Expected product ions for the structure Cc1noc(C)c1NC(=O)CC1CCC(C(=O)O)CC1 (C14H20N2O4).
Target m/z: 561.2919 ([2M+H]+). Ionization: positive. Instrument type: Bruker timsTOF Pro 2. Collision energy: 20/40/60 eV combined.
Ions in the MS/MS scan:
mz,intensity,formula
281.1500,100,C14H21N2O4+
263.1401,13,C14H19N2O3+
235.1441,20,C13H19N2O2+
141.0915,5,C8H13O2+
123.0815,8,C8H11O+
113.0716,20,C5H9N2O+
95.0864,7,C7H11+
81.0716,7,C6H9+
